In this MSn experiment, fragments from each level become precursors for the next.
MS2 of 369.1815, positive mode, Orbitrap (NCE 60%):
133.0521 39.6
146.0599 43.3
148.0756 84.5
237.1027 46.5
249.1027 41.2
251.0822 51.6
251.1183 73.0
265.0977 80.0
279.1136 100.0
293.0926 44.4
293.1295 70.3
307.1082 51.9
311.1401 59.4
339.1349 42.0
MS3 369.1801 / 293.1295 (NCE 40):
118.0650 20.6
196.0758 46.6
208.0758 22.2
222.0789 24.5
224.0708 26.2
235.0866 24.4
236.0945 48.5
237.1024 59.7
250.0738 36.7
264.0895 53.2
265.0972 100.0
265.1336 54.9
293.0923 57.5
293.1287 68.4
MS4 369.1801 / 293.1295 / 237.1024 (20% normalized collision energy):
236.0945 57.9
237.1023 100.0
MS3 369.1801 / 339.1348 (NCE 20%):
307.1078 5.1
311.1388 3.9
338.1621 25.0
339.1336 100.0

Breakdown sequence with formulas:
C21H25N2O4+, minus C3H8O2 gives C18H17N2O2+, minus C3H4O gives C15H13N2O+
C21H25N2O4+, minus C2H6 gives C19H19N2O4+
1. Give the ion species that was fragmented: [M+H]+
2. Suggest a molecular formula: C21H24N2O4
3. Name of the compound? Tubulin inhibitor 1
4. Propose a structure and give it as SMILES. CCOc1ccc(-c2cn(C)nc2-c2cc(OC)c(OC)c(OC)c2)cc1
